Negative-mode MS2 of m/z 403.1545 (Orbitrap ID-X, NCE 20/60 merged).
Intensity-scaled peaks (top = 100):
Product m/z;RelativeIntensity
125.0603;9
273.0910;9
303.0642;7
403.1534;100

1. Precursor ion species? [M-H]-
2. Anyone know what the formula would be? C25H24O5
3. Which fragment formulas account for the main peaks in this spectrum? 303.0642 C19H11O4-; 273.0910 C19H13O2-
4. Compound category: Prenylated neoflavonoids
5. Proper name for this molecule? MAB5
6. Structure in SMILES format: CCC(C)C(=O)c1c2c(c3oc(=O)cc(-c4ccccc4)c3c1O)C=CC(C)(C)O2
